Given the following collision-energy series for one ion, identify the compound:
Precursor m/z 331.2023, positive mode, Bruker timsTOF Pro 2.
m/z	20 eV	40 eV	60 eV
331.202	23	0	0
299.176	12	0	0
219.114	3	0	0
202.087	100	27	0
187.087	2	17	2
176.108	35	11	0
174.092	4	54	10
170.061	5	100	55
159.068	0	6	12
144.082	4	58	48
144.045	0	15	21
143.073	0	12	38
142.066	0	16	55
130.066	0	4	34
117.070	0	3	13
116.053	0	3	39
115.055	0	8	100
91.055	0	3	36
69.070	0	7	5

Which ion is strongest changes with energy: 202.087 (C12H12NO2+) at the low end, 115.055 (C9H7+) at the high end.
ADDUCT	[M+H]+
FRAGMENTS	299.176 C18H23N2O2+; 202.087 C12H12NO2+; 187.087 C11H11N2O+; 176.108 C11H14NO+; 174.092 C11H12NO+; 170.061 C11H8NO+; 159.068 C10H9NO+; 144.082 C10H10N+
FORMULA	C19H26N2O3
SMILES	COCCn1c(C(=O)NC2CC(C)OC(C)C2)cc2ccccc21
